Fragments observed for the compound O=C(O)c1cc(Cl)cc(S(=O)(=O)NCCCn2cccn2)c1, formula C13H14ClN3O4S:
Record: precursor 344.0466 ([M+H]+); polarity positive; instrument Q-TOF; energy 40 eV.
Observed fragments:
High [> 30 %]:
81.045 [C4H5N2+]	109.077 [C6H9N2+]	154.990 [C7H4ClO2+]	218.952 [C7H4ClO4S+]
Mid [5–30 %]:
99.000	182.996	202.957 [C7H4ClO3S+]	247.978 [C8H7ClNO4S+]
Low [≤ 5 %]:
68.037 [C3H4N2+]	69.045 [C3H5N2+]	123.079	126.996	138.996	229.967 [C8H5ClNO3S+]	258.001 [C10H9ClNO3S+]
CCS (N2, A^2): 176.6
